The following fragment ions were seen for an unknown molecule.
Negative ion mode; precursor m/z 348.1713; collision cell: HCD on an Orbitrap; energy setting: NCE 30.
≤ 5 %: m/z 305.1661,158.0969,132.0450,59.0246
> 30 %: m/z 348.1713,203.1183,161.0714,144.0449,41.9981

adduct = [M-H]-
formula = C21H23N3O2
smiles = O=C1Cc2cc(CNC(=O)NC3CCCCc4ccccc43)ccc2N1
